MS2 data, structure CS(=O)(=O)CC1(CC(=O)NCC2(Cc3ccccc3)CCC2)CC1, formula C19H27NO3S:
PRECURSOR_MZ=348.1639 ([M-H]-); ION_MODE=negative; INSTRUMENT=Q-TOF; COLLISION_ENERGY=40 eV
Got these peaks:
M/Z: 63.963; 78.986; 132.025; 147.048
INTENSITY: 22; 74; 100; 95
Ion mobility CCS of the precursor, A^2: 186.5
